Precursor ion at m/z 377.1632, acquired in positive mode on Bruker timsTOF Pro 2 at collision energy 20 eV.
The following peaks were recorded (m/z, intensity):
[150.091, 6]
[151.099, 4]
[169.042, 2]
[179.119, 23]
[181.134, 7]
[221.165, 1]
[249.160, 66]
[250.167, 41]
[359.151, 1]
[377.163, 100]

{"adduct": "[M+H]+", "precursor_ion": "C20H26ClN2O3+", "fragments": "250.167 C14H22N2O2+; 249.160 C14H21N2O2+; 181.134 C10H17N2O+; 179.119 C10H15N2O+; 150.091 C9H12NO+", "formula": "C20H25ClN2O3", "smiles": "c1(CN(C)C(=O)C(C)(C)Oc2ccc(Cl)cc2)ncc(C)c(OC)c1C"}
